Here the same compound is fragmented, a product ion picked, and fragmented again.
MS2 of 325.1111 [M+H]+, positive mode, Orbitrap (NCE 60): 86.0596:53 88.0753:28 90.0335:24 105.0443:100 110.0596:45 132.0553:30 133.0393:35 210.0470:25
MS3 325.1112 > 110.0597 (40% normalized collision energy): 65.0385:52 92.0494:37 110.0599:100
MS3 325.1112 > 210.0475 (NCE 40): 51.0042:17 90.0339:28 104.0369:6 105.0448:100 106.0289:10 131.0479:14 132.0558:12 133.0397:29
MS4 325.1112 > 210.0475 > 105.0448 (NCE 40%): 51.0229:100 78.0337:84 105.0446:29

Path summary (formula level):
C14H15F2N4O3+ -(C5H9NO2)-> C9H6F2N3O+ -(C3HF2NO)-> C6H5N2+
{"formula": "C14H14F2N4O3", "smiles": "O=C(Nc1ccc(-c2noc(C(F)F)n2)cc1)N1CCCCO1"}
